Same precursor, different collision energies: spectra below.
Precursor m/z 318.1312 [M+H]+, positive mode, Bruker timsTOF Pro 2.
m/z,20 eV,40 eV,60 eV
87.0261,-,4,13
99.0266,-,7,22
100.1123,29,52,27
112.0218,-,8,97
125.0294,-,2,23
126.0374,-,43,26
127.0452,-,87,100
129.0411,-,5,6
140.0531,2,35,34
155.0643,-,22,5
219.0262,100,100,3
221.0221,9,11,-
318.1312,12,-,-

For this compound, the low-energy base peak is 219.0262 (C7H11N2O2S2+) and the high-energy base peak is 127.0452 (C6H9NS+).
Q: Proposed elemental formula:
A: C13H23N3O2S2
Q: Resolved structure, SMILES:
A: CCc1cnc(CCNS(=O)(=O)N2CCCC(C)C2)s1
